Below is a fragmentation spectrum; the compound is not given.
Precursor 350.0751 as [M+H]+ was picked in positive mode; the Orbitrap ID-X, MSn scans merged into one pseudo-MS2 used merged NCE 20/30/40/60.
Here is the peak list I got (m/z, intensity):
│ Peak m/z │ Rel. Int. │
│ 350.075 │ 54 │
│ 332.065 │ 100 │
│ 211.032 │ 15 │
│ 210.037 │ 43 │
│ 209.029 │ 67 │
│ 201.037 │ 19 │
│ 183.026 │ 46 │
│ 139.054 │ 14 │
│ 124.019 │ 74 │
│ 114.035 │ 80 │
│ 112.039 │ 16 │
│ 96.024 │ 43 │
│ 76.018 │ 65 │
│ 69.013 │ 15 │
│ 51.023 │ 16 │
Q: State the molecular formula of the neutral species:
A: C19H12FN3OS
Q: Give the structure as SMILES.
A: O=C(Nc1ccccc1-c1nc2ccccc2s1)c1ccnc(F)c1
Q: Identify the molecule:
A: N-[2-(1,3-benzothiazol-2-yl)phenyl]-2-fluoropyridine-4-carboxamide
